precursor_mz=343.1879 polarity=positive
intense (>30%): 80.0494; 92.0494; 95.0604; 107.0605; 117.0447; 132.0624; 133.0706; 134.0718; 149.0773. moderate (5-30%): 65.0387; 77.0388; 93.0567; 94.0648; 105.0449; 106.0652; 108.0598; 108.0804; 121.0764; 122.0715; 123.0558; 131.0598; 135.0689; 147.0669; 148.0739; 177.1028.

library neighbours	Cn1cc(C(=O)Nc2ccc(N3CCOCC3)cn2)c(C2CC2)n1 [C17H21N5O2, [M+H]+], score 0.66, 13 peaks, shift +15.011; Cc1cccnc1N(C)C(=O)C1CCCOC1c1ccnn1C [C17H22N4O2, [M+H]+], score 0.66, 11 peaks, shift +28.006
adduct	[M+H]+
neutral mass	342.1804
formula	C17H22N6O2
fragments	134.0718 C7H8N3+, 123.0558 C6H7N2O+, 122.0715 C6H8N3+, 117.0447 C7H5N2+, 107.0605 C6H7N2+, 105.0449 C6H5N2+, 95.0604 C5H7N2+, 92.0494 C6H6N+
smiles	CC1Cc2c(nn(C)c2C(=O)N2CCc3cnc(N)nc3C2)C(C)O1
instrument	Bruker timsTOF Pro 2
collision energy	60 eV
ccs	183.1
